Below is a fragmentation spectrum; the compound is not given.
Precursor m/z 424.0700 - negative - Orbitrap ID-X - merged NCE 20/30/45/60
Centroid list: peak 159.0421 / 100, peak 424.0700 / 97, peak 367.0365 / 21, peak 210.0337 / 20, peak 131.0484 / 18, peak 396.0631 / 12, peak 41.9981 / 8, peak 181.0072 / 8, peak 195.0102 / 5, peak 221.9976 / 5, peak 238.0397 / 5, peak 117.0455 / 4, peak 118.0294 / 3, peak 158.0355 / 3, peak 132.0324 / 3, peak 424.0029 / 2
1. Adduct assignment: [M-H]-
2. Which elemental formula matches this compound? C17H14F3N5O3S
3. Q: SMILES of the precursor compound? Cn1nnnc1-c1cccc(S(=O)(=O)NC(=O)Cc2ccc(C(F)(F)F)cc2)c1
